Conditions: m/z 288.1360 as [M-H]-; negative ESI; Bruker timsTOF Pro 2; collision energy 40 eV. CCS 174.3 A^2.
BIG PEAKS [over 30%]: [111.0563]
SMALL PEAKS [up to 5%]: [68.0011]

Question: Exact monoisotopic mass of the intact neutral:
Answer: 289.1426
Question: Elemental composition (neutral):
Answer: C15H19N3O3
Question: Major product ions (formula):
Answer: 68.0011 C2N2O-
Question: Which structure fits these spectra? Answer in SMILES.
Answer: CC(C)Oc1ccc(-c2nonc2NC(=O)C(C)C)cc1
